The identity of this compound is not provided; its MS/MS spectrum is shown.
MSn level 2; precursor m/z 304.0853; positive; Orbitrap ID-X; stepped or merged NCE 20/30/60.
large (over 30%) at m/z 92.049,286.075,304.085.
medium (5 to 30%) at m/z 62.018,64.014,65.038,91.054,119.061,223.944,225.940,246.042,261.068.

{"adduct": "[M+H]+", "neutral_mass": "303.0775", "precursor_ion": "C15H15ClN3O2+", "neutral_losses": "H2O (water) to 286.075", "formula": "C15H14ClN3O2", "rdbe": "10", "groups": "amide, methoxy, benzene ring, pyrimidine, aryl chloride", "smiles": "COc1ccc(Cl)cc1NC(=O)c1cc(C2CC2)ncn1", "name": "N-(5-Chloro-2-methoxyphenyl)-6-cyclopropylpyrimidine-4-carboxamide"}
